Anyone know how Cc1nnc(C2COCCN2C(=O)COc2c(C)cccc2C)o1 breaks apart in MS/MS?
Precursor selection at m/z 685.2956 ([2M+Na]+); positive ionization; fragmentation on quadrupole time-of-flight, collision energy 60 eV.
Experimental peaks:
#m/e,Abund,label
120.0293,47,
133.0376,19,C5H6N2NaO+
175.0716,26,
233.0785,19,
234.0845,15,C9H13N3NaO3+
354.1425,100,C17H21N3NaO4+
CCS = 253.4
